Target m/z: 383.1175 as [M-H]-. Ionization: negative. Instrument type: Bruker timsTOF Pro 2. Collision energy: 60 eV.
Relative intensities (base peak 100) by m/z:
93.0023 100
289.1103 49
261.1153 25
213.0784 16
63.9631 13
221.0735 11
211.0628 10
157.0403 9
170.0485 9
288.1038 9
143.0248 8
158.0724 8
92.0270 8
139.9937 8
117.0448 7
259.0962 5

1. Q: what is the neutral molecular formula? C19H20N4O3S
2. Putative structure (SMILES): CCS(=O)(=O)c1cccc(C(=O)Nc2cccc(-c3nnc(C)n3C)c2)c1
3. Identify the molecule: N-[3-(4,5-dimethyl-4H-1,2,4-triazol-3-yl)phenyl]-3-(ethanesulfonyl)benzamide
